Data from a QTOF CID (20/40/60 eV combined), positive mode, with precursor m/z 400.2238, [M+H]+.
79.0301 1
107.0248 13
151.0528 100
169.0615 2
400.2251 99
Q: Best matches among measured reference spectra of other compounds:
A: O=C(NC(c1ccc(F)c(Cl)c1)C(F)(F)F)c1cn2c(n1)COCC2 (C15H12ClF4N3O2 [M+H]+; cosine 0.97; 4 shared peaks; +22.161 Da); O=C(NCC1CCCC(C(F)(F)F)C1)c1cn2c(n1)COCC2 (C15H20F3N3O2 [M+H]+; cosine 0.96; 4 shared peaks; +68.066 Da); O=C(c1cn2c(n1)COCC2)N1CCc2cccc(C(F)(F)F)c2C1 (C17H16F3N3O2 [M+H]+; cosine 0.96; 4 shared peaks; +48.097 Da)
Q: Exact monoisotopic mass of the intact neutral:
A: 399.2158
Q: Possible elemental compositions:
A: C22H29N3O4 (+1.8 ppm), C15H26FN9O3 (+5.7 ppm), C20H28F3N3O2 (+7.9 ppm), C18H33N5OS2 (+9.7 ppm); 64 CHNOPSFCl formulas within 10 ppm
Q: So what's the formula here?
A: C22H29N3O4
Q: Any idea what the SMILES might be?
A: COc1ccc(CCC2CCCCN2C(=O)c2cn3c(n2)COCC3)cc1OC
